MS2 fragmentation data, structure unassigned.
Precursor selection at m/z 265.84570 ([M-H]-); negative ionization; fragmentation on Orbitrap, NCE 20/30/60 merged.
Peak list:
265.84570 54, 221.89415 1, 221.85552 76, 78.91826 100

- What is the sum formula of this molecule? C5H3Br2NO2
- Molecular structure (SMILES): O=C(O)c1cc(Br)c(Br)[nH]1
- Compound: 4,5-dibromo-1H-pyrrole-2-carboxylic acid
